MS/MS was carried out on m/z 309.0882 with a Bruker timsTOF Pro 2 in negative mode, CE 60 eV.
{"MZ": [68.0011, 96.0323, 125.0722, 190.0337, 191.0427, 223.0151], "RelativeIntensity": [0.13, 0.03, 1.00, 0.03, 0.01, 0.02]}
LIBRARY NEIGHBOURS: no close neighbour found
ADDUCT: [M-H]-
CANDIDATE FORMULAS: C7H18ClF3N6S (+0.2 ppm), C15H16F2N2OS (+1.1 ppm), C11H15N6O3P (+3.7 ppm), C17H15ClN4 (-9.8 ppm); 60 CHNOPSFCl formulas within 10 ppm
FORMULA: C15H16F2N2OS
PRECURSOR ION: C15H15F2N2OS-
SMILES: Fc1cc(-c2nc(NC(=O)C(C)CC)sc2C)ccc1F
